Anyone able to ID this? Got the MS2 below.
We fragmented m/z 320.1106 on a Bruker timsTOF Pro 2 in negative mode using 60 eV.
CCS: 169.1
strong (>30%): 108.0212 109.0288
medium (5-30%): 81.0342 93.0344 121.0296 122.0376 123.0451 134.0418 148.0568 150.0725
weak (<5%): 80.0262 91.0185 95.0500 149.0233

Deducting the [M-H]- adduct from the precursor gives 320.1106 + 1.0073 = 321.1179 Da.
Mass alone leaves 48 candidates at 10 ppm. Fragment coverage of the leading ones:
C17H17F2NO3 +0.7 ppm, 100%
C14H18F3NO4 -2.9 ppm, 100%
C10H14F3N7O2 +5.5 ppm, 100%
Candidates C17H17F2NO3 and C14H18F3NO4 share identical fragment coverage; final call C17H17F2NO3 (+0.7 ppm, RDBE 9).
Assign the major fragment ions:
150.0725 C9H9FN-, loss of C8H7FO3
148.0568 C9H7FN-, loss of C8H9FO3
123.0451 C7H7O2-, loss of C10H9F2NO
122.0376 C7H6O2-, loss of C10H10F2NO
121.0296 C7H5O2-, loss of C10H11F2NO
109.0288 C6H5O2-, loss of C11H11F2NO
108.0212 C6H4O2-, loss of C11H12F2NO
93.0344 C6H5O-, loss of C11H11F2NO2
81.0342 C5H5O-, loss of C12H11F2NO2
Q: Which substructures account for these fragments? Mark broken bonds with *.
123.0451 *COc1ccccc1O
122.0376 *COc1ccccc1O
121.0296 *COc1ccccc1O
109.0288 *Oc1ccccc1O
Hit: N-[2-(2,4-difluorophenyl)propyl]-2-(2-hydroxyphenoxy)acetamide, C17H17F2NO3, c1c(F)ccc(C(C)CNC(=O)COc2ccccc2O)c1F
